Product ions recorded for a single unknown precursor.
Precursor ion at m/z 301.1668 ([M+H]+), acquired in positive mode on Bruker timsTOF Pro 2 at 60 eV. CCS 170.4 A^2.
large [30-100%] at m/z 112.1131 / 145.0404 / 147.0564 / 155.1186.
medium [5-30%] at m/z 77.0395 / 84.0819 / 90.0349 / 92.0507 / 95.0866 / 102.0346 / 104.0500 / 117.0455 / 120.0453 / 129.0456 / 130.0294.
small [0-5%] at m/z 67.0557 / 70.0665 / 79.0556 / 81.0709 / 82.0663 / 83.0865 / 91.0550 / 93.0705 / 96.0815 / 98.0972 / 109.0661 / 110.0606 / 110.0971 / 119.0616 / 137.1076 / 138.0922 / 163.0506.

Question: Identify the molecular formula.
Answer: C16H20N4O2
Question: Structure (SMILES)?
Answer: O=C(NCCC1CCNCC1)c1nc2ccccc2c(=O)[nH]1
